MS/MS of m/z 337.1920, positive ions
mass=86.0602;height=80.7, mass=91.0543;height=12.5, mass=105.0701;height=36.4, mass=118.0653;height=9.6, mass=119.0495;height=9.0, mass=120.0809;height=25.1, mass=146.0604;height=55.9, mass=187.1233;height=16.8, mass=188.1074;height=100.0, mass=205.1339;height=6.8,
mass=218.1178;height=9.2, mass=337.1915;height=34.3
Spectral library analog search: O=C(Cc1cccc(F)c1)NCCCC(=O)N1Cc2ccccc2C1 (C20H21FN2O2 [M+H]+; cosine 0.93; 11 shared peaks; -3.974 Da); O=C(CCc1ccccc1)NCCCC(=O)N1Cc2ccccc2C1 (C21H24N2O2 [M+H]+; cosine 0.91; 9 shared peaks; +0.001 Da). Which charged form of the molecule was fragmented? [M+H]+. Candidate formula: C21H24N2O2. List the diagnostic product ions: 91.0543 = benzyl/tropylium. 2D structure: Cc1ccccc1CC(=O)NCCCC(=O)N1Cc2ccccc2C1. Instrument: Bruker timsTOF Pro 2. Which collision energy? 20/40/60 eV combined. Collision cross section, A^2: 187.3.
